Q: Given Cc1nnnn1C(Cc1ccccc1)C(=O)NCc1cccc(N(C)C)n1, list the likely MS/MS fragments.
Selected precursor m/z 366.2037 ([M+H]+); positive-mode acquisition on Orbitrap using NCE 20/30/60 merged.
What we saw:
94.065 755 C6H8N+
95.073 131
106.065 699 C7H8N+
120.068 132 C7H8N2+
135.092 999 C8H11N2+
136.099 734 C8H12N2+
153.102 412
162.103 87 C9H12N3+
191.129 114
247.143 140
323.187 157
338.198 309
